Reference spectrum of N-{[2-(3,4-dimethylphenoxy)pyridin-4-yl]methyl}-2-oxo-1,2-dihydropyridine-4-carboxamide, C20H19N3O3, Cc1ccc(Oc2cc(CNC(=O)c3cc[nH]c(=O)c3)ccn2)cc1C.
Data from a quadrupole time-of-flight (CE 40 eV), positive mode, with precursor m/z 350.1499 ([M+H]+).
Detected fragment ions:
```
66.0339 | 47 "C4H4N+"
80.0500 | 29 "C5H6N+"
94.0291 | 450 "C5H4NO+"
105.0703 | 75 "C8H9+"
122.0241 | 1000 "C6H4NO2+"
161.0719 | 40
169.0884 | 71 "C12H11N+"
184.1128 | 673 "C13H14N+"
197.0839 | 215 "C13H11NO+"
199.1235 | 40 "C13H15N2+"
200.1072 | 83 "C13H14NO+"
212.1074 | 174 "C14H14NO+"
213.1134 | 160 "C14H15NO+"
227.1184 | 217 "C14H15N2O+"
228.1250 | 191 "C14H16N2O+"
229.1324 | 69 "C14H17N2O+"
246.0881 | 43 "C12H12N3O3+"
255.1121 | 48 "C15H15N2O2+"
323.1396 | 55
350.1501 | 507 "C20H20N3O3+"
```
Collision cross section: 183.8
